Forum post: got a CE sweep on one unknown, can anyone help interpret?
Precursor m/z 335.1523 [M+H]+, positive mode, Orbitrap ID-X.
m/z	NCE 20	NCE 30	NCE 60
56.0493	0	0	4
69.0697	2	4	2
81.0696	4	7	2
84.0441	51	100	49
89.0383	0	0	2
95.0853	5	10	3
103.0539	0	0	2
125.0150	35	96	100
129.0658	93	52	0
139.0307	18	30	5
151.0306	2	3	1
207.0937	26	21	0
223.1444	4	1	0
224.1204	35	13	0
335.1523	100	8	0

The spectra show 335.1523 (C18H24ClN2O2+) as the strongest signal at low energy, with 125.0150 (C7H6Cl+) taking its place at high energy.
Question: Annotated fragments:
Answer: 224.1204 C13H19ClN+, 207.0937 C13H16Cl+, 139.0307 C8H8Cl+, 129.0658 C5H9N2O2+, 125.0150 C7H6Cl+, 84.0441 C4H6NO+
Question: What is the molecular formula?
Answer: C18H23ClN2O2
Question: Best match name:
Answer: N-{[1-(4-chlorophenyl)cyclohexyl]methyl}-5-oxopyrrolidine-2-carboxamide
Question: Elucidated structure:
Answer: O=C1CCC(C(=O)NCC2(c3ccc(Cl)cc3)CCCCC2)N1
